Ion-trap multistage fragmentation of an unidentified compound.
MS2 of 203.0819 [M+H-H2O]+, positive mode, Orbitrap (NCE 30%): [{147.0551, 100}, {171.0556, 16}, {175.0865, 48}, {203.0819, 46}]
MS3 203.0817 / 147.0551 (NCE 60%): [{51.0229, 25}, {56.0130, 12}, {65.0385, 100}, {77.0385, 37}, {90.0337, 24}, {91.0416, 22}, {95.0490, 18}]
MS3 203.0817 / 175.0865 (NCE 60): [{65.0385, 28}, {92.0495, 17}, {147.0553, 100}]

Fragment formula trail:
C11H11N2O2+, minus C3H4O gives C8H7N2O+
C11H11N2O2+, minus CO gives C10H11N2O+
{"formula": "C11H12N2O3", "smiles": "O=C(O)c1cccc(N2CCCNC2=O)c1"}
